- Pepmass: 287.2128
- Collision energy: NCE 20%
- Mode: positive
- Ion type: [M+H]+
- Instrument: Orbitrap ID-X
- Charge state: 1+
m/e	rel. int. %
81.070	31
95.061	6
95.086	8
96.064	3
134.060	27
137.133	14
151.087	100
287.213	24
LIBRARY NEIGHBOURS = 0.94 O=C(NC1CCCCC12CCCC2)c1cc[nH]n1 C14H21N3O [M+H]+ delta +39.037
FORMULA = C18H26N2O
FRAGMENTS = 151.087 C8H11N2O+, 137.133 C10H17+, 134.060 C8H8NO+, 95.086 C7H11+, 81.070 C6H9+
RDBE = 7
SMILES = NC(=O)c1ccc(CNC2CCCCC23CCCC3)cc1
